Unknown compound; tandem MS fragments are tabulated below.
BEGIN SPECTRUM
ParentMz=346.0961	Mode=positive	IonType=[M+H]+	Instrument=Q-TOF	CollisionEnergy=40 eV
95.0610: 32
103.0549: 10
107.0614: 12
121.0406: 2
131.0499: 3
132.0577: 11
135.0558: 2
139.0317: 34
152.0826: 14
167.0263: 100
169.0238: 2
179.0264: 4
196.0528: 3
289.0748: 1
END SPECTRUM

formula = C17H16ClN3O3
groups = amide, benzene ring, pyridine, aryl chloride
smiles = O=C(CNC(=O)C1CCOc2ccc(Cl)cc21)Nc1cccnc1
name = 2-[(6-chloro-3,4-dihydro-2H-1-benzopyran-4-yl)formamido]-N-(pyridin-3-yl)acetamide
